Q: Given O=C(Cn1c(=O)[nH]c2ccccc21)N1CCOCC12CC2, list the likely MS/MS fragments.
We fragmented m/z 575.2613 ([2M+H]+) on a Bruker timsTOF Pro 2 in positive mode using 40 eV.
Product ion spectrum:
mz,intensity,formula
288.1342,999,C15H18N3O3+
175.0512,328,C9H7N2O2+
147.0559,262,C8H7N2O+
114.0915,188,C6H12NO+
218.0920,34,C11H12N3O2+
Ion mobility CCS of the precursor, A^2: 234.7
